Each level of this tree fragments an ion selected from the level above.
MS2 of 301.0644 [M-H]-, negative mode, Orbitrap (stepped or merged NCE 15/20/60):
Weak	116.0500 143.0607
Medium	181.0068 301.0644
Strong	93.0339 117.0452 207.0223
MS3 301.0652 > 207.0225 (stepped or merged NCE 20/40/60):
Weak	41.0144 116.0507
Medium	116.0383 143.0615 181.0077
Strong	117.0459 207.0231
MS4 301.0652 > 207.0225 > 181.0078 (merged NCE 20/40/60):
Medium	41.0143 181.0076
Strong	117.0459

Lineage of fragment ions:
C15H13N2O3S- -(C6H6O)-> C9H7N2O2S- -(C2H2)-> C7H5N2O2S-
Proposed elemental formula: C15H14N2O3S. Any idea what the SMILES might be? O=S(=O)(CCOc1ccccc1)c1nc2ccccc2[nH]1.
